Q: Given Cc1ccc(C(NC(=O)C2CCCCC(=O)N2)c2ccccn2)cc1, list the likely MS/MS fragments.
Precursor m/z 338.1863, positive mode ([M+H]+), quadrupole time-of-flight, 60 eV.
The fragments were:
strong (>30%): 167.0738 [C12H9N+]
medium (5-30%): 181.0894 [C13H11N+] 182.0972 [C13H12N+]
weak (<5%): 166.0660 [C12H8N+] 180.0815 [C13H10N+]
CCS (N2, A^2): 184.6
